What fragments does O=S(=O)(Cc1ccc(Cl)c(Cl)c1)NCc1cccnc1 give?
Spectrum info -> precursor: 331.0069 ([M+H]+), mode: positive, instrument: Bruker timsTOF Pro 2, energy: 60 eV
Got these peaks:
strong (>30%): 79.043 [C5H5N+] 107.061
medium (5-30%): 93.058 [C6H7N+] 158.977 [C7H5Cl2+]
weak (<5%): 94.067 137.017 [C6H5N2S+] 155.028 [C6H7N2OS+]
